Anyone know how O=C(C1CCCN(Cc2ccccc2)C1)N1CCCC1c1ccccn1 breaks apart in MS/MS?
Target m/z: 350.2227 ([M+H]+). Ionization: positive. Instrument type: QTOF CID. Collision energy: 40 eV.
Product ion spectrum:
strong (>30%): 91.055 [C7H7+] 174.128 [C12H16N+] 202.123 [C13H16NO+]
medium (5-30%): 149.108 [C9H13N2+] 134.097 [C9H12N+] 350.222 [C22H28N3O+]
weak (<5%): 80.049 [C5H6N+] 200.106 [C13H14NO+]
Ion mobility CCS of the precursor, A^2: 183.6
